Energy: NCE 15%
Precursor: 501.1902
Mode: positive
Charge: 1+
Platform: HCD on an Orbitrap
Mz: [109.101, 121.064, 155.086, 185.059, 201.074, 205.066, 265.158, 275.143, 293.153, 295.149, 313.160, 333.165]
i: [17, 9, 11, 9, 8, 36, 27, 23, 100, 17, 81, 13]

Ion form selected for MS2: [M+H]+. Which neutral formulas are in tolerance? C24H29FN6OS2 (+0.2 ppm), C16H31ClF2N10S2 (-0.4 ppm), C28H34Cl2N2S (+1.9 ppm), C25H31F3O5S (-3.0 ppm), C24H33ClO9 (+3.2 ppm); 191 CHNOPSFCl formulas within 5 ppm. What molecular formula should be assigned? C25H31F3O5S. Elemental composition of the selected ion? C25H32F3O5S+. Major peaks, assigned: 313.160 C20H22FO2+; 205.066 C12H10FO2+; 155.086 C9H12FO+; 121.064 C8H9O+; 109.101 C8H13+. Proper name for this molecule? Fluticasone propionate. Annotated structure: C1C(F)C2=CC(=O)C=CC2(C)C2(F)C(O)CC3(C)C(CC(C)C3(OC(=O)CC)C(=O)SCF)C12.
